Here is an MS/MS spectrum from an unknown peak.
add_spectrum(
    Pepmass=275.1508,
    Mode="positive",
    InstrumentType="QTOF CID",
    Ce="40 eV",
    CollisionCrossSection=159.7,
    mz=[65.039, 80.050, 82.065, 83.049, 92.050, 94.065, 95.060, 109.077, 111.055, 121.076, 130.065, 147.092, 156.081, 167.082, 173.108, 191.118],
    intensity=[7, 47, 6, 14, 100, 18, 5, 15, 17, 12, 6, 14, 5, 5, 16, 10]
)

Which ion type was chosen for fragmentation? [M+H]+
Identify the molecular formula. C14H18N4O2
Elucidated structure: Cc1noc(C2CCC(CNCc3ccccn3)O2)n1
